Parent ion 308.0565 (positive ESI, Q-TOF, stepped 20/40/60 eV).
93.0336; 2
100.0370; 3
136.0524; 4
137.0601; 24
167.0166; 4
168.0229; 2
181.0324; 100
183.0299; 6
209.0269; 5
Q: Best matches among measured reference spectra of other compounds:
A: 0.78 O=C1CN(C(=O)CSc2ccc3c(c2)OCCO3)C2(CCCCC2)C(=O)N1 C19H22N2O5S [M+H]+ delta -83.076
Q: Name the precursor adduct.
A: [M+H]+
Q: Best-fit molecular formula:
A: C12H12F3NO3S
Q: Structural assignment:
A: O=C(CSc1ccc2c(c1)OCCO2)NCC(F)(F)F
